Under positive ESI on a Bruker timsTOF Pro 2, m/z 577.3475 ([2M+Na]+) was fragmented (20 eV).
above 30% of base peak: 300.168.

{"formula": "C15H23N3O2"}
